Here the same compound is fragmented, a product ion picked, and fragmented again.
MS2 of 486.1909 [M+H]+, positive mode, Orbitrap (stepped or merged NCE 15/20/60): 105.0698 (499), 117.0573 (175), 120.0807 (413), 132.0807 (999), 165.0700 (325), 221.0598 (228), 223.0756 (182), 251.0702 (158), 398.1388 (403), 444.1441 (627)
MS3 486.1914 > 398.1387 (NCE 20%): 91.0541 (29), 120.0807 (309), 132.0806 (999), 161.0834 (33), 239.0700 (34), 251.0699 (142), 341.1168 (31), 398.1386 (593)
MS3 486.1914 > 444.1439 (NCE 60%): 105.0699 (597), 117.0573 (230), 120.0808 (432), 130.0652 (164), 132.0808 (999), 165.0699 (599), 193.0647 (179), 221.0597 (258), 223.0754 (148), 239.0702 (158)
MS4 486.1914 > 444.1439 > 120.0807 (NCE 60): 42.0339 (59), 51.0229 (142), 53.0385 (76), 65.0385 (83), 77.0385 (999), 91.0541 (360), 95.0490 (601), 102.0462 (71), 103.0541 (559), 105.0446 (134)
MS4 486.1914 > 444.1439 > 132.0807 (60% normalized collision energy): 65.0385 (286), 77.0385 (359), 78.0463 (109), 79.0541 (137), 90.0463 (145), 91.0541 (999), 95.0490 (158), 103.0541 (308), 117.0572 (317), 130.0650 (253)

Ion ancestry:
C29H28NO6+ -(C4H8O2)-> C25H20NO4+
C29H28NO6+ -(C3H6)-> C26H22NO6+ -(C18H12O6)-> C8H10N+
C29H28NO6+ -(C3H6)-> C26H22NO6+ -(C17H12O6)-> C9H10N+
formula	C29H27NO6
smiles	CC(C)OC(=O)C(Cc1ccccc1)NC(=O)COc1ccc2c(-c3ccccc3)cc(=O)oc2c1
name	EiM07-30168
